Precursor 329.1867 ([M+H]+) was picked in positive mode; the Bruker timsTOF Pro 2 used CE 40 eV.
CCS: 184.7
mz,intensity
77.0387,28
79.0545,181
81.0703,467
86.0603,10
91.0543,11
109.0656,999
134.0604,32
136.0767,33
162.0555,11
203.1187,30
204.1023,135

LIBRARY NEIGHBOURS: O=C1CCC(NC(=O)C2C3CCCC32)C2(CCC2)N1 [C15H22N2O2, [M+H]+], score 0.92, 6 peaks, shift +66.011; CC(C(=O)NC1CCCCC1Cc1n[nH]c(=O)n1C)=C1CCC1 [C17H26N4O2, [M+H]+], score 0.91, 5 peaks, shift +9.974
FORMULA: C19H24N2O3
FRAGMENTS: 204.1023 C12H14NO2+, 136.0767 C8H10NO+, 134.0604 C8H8NO+, 109.0656 C7H9O+, 81.0703 C6H9+, 79.0545 C6H7+
DIAGNOSTIC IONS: 77.0387 = phenyl
SMILES: O=C(NCCCC(=O)N1CCOc2ccccc21)C1C2CCCC21
NAME: N-[4-(3,4-dihydro-2H-1,4-benzoxazin-4-yl)-4-oxobutyl]bicyclo[3.1.0]hexane-6-carboxamide
